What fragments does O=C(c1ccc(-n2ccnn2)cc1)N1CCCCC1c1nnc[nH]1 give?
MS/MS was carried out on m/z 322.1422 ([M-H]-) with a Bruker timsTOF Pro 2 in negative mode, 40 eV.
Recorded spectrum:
HIGH [>30%]: 134.073 [C7H8N3-]	118.041 [C6H4N3-] | MID [5-30%]: 151.099 [C7H11N4-]	159.057	116.050 [C8H6N-]	107.049 [C7H7O-]	81.034 [C5H5O-]	132.057 [C7H6N3-]	122.072 [C6H8N3-]	177.078 [C8H9N4O-] | LOW [<5%]: 187.063 [C9H7N4O-]	171.056
